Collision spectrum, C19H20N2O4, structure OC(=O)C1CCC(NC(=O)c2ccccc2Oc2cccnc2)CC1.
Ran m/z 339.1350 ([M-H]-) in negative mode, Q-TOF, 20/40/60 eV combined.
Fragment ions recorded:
intense, > 30 % at m/z 219.114 / 339.136 [C19H19N2O4-] / 213.068 [C12H9N2O2-].
moderate, 5–30 % at m/z 93.043 / 137.024 [C7H5O3-] / 175.124 / 94.030 [C5H4NO-] / 201.103 [C12H13N2O-] / 170.061 [C11H8NO-] / 118.030 [C7H4NO-].
CCS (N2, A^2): 179.2
